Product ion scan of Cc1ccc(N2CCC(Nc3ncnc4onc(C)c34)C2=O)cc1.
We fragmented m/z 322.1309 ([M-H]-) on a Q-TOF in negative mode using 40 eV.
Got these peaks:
106.0403 10
106.0657 29
121.0414 8
135.0202 13
146.0365 8
148.0387 19
148.0516 21
149.0470 30
174.0537 31
175.0383 18
175.0625 66
187.0620 100
189.0782 12
201.0416 15
216.0646 15
254.0936 8
Collision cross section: 182.0
